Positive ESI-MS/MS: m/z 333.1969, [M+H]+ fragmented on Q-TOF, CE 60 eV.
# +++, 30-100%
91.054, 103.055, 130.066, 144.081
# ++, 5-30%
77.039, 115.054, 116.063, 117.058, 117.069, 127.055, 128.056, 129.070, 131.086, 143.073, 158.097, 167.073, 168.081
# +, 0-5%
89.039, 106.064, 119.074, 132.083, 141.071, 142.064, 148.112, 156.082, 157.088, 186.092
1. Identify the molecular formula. C22H24N2O
2. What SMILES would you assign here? O=C(CCCc1c[nH]c2ccccc12)NCC1(c2ccccc2)CC1
